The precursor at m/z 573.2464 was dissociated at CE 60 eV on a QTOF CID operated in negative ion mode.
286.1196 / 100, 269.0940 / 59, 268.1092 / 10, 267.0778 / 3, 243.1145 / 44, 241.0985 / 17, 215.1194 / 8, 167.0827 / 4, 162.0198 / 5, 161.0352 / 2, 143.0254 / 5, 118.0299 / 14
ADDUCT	[2M-H]-
FORMULA	C15H17N3O3
SMILES	N#Cc1ccc(C(=O)N2CCC(C)CC2C(N)=O)cc1O
